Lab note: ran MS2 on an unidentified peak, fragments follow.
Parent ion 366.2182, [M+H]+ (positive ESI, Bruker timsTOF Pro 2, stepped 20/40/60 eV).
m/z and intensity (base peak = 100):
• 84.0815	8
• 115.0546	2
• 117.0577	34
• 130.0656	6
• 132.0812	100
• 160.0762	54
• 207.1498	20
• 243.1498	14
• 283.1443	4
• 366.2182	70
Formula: C22H27N3O2
Smiles: COc1cccc(NC2CCN(C(=O)C3CCCc4cccnc43)CC2)c1
